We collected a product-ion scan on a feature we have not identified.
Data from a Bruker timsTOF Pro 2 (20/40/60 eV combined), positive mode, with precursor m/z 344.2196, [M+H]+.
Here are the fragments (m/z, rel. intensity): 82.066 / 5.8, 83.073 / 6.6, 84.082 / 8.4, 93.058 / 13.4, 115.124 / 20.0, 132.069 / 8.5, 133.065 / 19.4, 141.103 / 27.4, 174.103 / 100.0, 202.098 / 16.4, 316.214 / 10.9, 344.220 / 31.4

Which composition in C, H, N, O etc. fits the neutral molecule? C17H25N7O
Compound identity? 1-{3-[(methylamino)methyl]pyrrolidin-1-yl}-2-[(1-phenyl-1H-1,2,3,4-tetrazol-5-yl)amino]butan-1-one
Propose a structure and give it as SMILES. CCC(Nc1nnnn1-c1ccccc1)C(=O)N1CCC(CNC)C1
